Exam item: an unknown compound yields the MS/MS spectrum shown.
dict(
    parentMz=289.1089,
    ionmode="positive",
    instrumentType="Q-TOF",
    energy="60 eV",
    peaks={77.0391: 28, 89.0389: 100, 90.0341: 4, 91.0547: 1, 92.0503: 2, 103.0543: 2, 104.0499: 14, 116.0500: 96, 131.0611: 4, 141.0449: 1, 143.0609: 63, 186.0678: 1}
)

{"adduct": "[M+H]+", "formula": "C17H12N4O", "smiles": "c12nc(=O)c(-c3ccccc3)nn1cnc1ccc(C)cc12"}
